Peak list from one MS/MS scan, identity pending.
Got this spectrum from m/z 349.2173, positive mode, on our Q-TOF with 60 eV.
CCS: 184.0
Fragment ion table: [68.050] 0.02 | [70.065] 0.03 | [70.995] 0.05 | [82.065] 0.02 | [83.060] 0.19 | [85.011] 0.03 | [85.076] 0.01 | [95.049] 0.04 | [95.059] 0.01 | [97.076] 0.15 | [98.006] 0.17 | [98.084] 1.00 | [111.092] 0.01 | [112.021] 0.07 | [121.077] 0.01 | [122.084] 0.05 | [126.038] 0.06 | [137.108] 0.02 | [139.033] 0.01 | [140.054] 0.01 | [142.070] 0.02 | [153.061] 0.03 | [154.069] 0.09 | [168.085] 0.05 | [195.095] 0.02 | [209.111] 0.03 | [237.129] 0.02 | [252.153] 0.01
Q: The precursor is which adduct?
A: [M+H]+
Q: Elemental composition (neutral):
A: C17H28N6S
Q: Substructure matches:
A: tertiary amine; piperazine; thiazole
Q: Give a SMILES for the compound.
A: CCn1ncnc1CN1CCN(Cc2csc(C(C)(C)C)n2)CC1
